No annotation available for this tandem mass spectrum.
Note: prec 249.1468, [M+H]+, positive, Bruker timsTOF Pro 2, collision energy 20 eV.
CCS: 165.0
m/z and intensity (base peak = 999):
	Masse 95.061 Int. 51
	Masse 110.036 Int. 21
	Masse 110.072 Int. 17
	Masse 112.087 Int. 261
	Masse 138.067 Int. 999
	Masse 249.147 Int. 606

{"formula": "C11H16N6O", "smiles": "CCn1cc(NC(=O)Nc2c(C)n[nH]c2C)cn1", "name": "1-(3,5-dimethyl-1H-pyrazol-4-yl)-3-(1-ethyl-1H-pyrazol-4-yl)urea"}
